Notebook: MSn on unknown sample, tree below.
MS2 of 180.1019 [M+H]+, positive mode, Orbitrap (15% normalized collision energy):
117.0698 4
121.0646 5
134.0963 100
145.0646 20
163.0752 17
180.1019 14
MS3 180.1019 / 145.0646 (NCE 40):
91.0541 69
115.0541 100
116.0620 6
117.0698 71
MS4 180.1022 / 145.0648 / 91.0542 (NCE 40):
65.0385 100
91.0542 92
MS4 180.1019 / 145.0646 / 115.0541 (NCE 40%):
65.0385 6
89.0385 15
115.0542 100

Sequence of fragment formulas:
C10H14NO2+, minus H5NO gives C10H9O+, minus C3H2O gives C7H7+
C10H14NO2+, minus H5NO gives C10H9O+, minus CH2O gives C9H7+
Q: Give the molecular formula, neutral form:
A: C10H13NO2
Q: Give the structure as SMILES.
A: Cc1ccc(CC(N)C(=O)O)cc1
